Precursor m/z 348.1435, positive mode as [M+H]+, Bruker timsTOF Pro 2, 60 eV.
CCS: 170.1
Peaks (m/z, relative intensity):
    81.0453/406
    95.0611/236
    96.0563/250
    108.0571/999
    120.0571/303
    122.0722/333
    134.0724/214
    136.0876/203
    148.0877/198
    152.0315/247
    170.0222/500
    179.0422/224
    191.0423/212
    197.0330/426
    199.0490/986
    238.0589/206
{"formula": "C17H16F3N5", "smiles": "N#Cc1ccc(N2CCCN(c3cccnn3)CC2)cc1C(F)(F)F"}
